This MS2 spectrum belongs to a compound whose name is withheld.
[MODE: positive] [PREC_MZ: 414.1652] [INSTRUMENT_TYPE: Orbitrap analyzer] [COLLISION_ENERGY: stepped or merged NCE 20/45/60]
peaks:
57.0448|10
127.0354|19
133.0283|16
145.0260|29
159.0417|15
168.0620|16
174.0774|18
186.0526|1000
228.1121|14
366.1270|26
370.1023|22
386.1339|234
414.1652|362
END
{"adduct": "[M+H]+", "formula": "C20H18F3N7", "smiles": "Cn1ncc(-c2nn(C)c3ncnc(N4CCC4)c23)c1-c1ccc(C(F)(F)F)cc1"}
